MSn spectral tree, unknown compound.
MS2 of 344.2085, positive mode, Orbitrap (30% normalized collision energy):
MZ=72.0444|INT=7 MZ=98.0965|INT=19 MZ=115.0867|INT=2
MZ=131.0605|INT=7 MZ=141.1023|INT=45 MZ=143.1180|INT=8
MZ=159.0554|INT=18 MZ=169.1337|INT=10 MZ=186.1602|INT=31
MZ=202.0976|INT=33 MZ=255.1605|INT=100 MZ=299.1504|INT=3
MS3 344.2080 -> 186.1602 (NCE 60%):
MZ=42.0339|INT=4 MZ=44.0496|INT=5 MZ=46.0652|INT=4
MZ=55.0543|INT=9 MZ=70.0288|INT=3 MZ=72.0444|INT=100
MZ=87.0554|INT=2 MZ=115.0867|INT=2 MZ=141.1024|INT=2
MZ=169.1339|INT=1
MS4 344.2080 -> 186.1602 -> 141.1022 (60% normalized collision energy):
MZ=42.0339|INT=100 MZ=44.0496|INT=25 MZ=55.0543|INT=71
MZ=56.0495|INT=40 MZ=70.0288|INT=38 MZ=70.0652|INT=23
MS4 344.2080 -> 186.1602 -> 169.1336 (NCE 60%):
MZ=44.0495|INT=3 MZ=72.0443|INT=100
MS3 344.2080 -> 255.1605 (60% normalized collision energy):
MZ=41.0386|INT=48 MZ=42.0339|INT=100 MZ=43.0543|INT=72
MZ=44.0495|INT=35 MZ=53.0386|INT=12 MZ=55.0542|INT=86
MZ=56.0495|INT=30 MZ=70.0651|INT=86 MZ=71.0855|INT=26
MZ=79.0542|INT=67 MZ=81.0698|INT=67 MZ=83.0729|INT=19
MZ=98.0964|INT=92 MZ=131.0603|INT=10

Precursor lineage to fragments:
C18H26N5O2+ -(C9H6N2O)-> C9H20N3O+ -(C2H7N)-> C7H13N2O+
C18H26N5O2+ -(C9H6N2O)-> C9H20N3O+ -(H3N)-> C9H17N2O+
C18H26N5O2+ -(C3H7NO2)-> C15H19N4+
1. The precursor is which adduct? [M+H]+
2. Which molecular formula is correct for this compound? C18H25N5O2
3. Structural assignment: N1(C(=O)Cc2[nH]nc3ccccc23)CCN(C(=O)N(C)C)CC1(C)C
